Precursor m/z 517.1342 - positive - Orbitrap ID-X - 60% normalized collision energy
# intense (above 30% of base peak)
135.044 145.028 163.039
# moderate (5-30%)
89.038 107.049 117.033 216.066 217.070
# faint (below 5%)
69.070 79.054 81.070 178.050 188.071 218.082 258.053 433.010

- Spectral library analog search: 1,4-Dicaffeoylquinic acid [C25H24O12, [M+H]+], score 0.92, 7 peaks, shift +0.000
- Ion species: [M+H]+
- Chemical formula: C25H24O12
- Ion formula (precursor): C25H25O12+
